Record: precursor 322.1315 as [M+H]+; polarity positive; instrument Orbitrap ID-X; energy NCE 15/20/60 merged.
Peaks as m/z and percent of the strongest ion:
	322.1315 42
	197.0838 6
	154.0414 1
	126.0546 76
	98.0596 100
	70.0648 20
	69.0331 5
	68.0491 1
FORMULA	C16H20ClN3O2
GROUPS	amide, lactam, aniline nitrogen, benzene ring, piperazine, aryl chloride
SMILES	O=C(CN1CCCC1=O)N1CCN(c2cccc(Cl)c2)CC1
